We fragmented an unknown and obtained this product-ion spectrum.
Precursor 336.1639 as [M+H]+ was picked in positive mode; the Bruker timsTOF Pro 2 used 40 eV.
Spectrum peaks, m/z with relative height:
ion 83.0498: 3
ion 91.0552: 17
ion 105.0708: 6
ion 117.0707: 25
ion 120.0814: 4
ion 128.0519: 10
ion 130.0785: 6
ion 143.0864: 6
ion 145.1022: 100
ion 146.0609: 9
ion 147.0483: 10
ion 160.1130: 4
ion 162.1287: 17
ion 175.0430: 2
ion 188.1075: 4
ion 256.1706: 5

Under [M+H]+, neutral M equals 336.1639 - 1.0073 = 335.1566 Da.
Accurate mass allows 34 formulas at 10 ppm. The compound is C18H25NO3S (+3.3 ppm, 7 rings plus double bonds).
Product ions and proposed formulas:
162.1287 C11H16N+, loss of C7H10O3S
147.0483 C6H11O2S+, loss of C12H15NO
146.0609 C9H8NO+, loss of C9H18O2S
145.1022 C11H13+, loss of C7H13NO3S
143.0864 C11H11+, loss of C7H15NO3S
130.0785 C10H10+, loss of C8H16NO3S
117.0707 C9H9+, loss of C9H17NO3S
105.0708 C8H9+, loss of C10H17NO3S
91.0552 C7H7+, loss of C11H19NO3S; benzyl/tropylium
Annotation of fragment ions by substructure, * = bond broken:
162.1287 *N1CC(c2ccccc2)CC1C
147.0483 *CC1(CS(C)(=O)=O)CC1
145.1022 *CC(CC(*)C)c1ccccc1
143.0864 *CC(CC(*)C)c1ccccc1
Identified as 2-[1-(methanesulfonylmethyl)cyclopropyl]-1-(2-methyl-4-phenylpyrrolidin-1-yl)ethan-1-one (C18H25NO3S); SMILES: CC1CC(c2ccccc2)CN1C(=O)CC1(CS(C)(=O)=O)CC1
